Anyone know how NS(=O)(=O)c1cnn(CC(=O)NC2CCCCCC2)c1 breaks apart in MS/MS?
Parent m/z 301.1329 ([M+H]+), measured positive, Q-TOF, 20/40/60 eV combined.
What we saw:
- +++, above 30% of base peak: 160.018, 188.013, 205.040, 284.107
- ++, 5-30%: 97.102, 301.134
- +, below 5%: 85.041, 95.087, 130.992, 206.024
